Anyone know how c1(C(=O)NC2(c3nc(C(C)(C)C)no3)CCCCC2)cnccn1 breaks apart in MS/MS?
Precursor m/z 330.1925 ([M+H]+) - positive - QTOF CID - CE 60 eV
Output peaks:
77.039 62 C6H5+
79.030 999 C4H3N2+
79.054 229 C6H7+
81.070 495 C6H9+
96.081 35 C6H10N+
106.040 27 C5H4N3+
107.024 249 C5H3N2O+
124.051 91 C5H6N3O+
124.076 33 C7H10NO+
131.061 36 C8H7N2+
159.092 44 C10H11N2+
176.119 25 C10H14N3+
186.102 33 C11H12N3+
207.150 27 C12H19N2O+
Ion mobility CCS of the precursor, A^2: 180.2
